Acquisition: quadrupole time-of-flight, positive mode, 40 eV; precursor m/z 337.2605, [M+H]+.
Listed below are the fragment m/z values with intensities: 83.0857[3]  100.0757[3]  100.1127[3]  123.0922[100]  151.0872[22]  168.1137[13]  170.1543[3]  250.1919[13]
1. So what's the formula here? C18H32N4O2
2. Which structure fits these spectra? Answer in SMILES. Cc1nn(C)c(C)c1CC(=O)NCC(CC(C)C)N1CCOCC1
